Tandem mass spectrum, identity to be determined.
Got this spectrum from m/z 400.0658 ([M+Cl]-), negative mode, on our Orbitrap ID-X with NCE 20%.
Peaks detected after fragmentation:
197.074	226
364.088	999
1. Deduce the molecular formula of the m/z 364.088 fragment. C17H19ClN3O2S-
2. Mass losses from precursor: ClH (hydrogen chloride) to 364.088
3. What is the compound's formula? C17H20ClN3O2S
4. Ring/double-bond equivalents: 9
5. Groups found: amide; benzene ring; thiazole; aryl chloride
6. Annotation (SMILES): Cc1ccc(NC(=O)Cc2csc(NC(=O)C(C)(C)C)n2)cc1Cl
